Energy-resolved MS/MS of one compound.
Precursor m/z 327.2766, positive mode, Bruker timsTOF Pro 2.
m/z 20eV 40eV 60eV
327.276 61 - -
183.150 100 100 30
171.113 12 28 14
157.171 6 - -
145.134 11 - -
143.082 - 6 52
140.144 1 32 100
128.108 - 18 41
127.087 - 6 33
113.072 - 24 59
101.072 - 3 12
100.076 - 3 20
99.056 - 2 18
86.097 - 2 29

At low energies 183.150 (C10H19N2O+) dominates the spectrum; 140.144 (C9H18N+) does so at high energies.
Q: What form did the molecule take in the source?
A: [M+H]+
Q: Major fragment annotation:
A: 183.150 C10H19N2O+, 171.113 C8H15N2O2+, 145.134 C7H17N2O+, 143.082 C6H11N2O2+, 140.144 C9H18N+, 128.108 C7H14NO+, 127.087 C6H11N2O+, 113.072 C5H9N2O+
Q: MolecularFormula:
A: C17H34N4O2
Q: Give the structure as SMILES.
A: CC(CN1CCCCCC1)NC(=O)NCCN1CCCOCC1
